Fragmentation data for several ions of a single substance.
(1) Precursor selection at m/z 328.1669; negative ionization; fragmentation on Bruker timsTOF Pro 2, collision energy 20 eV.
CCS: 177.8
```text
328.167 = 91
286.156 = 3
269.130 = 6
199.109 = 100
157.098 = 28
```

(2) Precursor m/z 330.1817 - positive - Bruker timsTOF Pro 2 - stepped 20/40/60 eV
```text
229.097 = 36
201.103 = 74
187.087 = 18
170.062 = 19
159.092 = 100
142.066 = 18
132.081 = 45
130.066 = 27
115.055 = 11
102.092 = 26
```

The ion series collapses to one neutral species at 329.1742 from 328.1669 as [M-H]-, 329.1744 from 330.1817 as [M+H]+.
Q: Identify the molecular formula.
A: C18H23N3O3
Q: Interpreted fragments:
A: from the [M+H]+ precursor, 229.097 C13H13N2O2+, 201.103 C12H13N2O+, 159.092 C10H11N2+, 132.081 C9H10N+, 130.066 C9H8N+
Q: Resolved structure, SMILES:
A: CC(=O)NC(Cc1c[nH]c2ccccc12)C(=O)NCC1CCOC1
